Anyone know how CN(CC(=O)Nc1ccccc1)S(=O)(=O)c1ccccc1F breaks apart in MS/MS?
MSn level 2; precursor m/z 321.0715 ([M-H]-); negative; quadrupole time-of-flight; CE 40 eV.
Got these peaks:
tall, 30-100% | 95.0297 [C6H4F-]; 141.0010 [C6H5O2S-]; 168.0809
medium, 5-30% | 75.0240 [C6H3-]; 158.9917 [C6H4FO2S-]; 166.0657; 182.0978; 188.0179; 194.0588; 209.1091
short, 0-5% | 92.0503 [C6H6N-]; 180.0825
